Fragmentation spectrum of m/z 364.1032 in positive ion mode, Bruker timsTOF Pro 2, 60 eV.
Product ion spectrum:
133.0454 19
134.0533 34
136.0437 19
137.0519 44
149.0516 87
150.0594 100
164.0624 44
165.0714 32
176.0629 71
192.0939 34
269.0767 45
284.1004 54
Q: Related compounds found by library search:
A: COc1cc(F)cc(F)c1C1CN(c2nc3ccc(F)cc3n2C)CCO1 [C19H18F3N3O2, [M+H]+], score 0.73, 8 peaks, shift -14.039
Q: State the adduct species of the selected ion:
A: [M+H]+
Q: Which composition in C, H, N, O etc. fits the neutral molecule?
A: C18H16ClF2N3O
Q: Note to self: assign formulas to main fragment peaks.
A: 165.0714 C10H10FO+; 164.0624 C8H7FN3+; 136.0437 C7H5FN2+
Q: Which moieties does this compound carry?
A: benzene ring, morpholine, imidazole, aryl fluoride, aryl chloride
Q: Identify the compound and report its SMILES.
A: Cn1c(N2CCOC(c3ccc(F)cc3Cl)C2)nc2ccc(F)cc21
